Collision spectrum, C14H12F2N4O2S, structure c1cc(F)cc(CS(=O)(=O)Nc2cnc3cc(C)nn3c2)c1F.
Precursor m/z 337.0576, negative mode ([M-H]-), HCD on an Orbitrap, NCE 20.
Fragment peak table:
146.0591 5 C7H6N4-
210.0208 19
253.0884 10
269.0835 9
273.0946 3
337.0568 100 C14H11F2N4O2S-
